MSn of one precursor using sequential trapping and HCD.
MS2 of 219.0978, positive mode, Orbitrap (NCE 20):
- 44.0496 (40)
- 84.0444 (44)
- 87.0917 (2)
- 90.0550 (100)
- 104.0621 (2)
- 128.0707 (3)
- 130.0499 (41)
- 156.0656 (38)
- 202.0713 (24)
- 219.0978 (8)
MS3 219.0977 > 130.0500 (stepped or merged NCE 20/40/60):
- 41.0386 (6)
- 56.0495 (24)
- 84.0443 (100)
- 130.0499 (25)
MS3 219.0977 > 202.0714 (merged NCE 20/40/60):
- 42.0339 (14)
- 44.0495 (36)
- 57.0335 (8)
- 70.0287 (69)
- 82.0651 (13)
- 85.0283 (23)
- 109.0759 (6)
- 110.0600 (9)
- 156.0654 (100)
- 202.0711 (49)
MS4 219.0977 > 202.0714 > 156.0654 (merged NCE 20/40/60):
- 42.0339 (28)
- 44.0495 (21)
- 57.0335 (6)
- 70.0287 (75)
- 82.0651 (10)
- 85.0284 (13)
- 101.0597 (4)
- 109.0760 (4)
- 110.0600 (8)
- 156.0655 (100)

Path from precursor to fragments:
C8H15N2O5+ -(C3H7NO2)-> C5H8NO3+
C8H15N2O5+ -(H3N)-> C8H12NO5+ -(CH2O2)-> C7H10NO3+
Adduct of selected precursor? [M+H]+. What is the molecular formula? C8H14N2O5. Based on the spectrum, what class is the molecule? Organic acids and derivatives > Carboxylic acids and derivatives > Amino acids, peptides, and analogues. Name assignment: Gamma-Glutamylalanine. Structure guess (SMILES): CC(NC(=O)CCC(N)C(=O)O)C(=O)O.
